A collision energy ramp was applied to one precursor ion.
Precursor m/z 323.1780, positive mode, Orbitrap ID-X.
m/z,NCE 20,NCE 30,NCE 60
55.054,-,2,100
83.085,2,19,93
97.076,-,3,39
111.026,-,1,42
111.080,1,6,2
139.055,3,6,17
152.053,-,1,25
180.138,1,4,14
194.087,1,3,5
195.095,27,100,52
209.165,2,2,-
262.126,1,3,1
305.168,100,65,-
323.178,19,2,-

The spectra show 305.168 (C17H25N2OS+) as the strongest signal at low energy, with 55.054 (C4H7+) taking its place at high energy.
- Which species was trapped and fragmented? [M+H]+
- Anyone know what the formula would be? C17H26N2O2S
- Putative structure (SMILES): O=C(CC1CCCC1)N1CCN(CC(O)c2cccs2)CC1
